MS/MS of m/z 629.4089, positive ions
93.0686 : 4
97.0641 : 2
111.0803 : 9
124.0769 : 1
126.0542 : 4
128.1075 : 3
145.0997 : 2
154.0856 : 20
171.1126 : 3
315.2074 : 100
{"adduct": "[2M+H]+", "neutral_mass": "314.1994", "formula": "C19H26N2O2", "precursor_ion": "C38H53N4O4+", "fragments": "315.2074 C19H27N2O2+; 154.0856 C8H12NO2+; 126.0542 C6H8NO2+; 111.0803 C7H11O+; 93.0686 C7H9+", "name": "N-{[1-(2-methylphenyl)cyclopropyl]methyl}-2-oxa-7-azaspiro[4.4]nonane-7-carboxamide", "smiles": "Cc1ccccc1C1(CNC(=O)N2CCC3(CCOC3)C2)CC1", "instrument": "Bruker timsTOF Pro 2", "collision_energy": "stepped 20/40/60 eV", "ccs": "255.3"}
